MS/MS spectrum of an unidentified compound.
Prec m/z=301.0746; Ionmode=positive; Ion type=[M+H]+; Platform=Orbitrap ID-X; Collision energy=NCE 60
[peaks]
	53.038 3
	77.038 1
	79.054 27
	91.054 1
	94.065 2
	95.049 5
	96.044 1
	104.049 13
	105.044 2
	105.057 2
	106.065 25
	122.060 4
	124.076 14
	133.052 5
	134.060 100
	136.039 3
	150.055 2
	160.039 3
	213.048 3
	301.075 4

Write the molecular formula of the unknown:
C16H13ClN2O2
Translate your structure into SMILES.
Cc1ccc2oc(C(=O)Nc3cccc(Cl)c3C)cc2n1
